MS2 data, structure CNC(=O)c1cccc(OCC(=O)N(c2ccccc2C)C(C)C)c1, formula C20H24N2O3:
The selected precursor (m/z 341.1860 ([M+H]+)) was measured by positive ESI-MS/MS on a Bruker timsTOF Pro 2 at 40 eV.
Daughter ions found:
79.0540 ... 23% C6H7+
107.0496 ... 24% C7H7O+
120.0812 ... 100% C8H10N+
121.0289 ... 81% C7H5O2+
136.0761 ... 29% C8H10NO+
148.0763 ... 67% C9H10NO+
152.0711 ... 25% C8H10NO2+
161.0238 ... 23% C9H5O3+
164.0714 ... 31% C9H10NO2+
222.0918 ... 23% C15H12NO+
268.0977 ... 65% C16H14NO3+
310.1438 ... 31% C19H20NO3+
Collision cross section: 181.0
